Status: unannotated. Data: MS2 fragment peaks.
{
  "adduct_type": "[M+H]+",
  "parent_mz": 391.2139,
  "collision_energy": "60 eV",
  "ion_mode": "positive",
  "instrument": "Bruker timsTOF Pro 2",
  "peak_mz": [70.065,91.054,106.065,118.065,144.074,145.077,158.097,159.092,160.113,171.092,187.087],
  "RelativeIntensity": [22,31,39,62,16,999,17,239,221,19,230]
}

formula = C23H26N4O2
smiles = Cc1ccc(N2CCCC(NC(=O)CCc3nc4c(C)cccc4[nH]3)C2=O)cc1
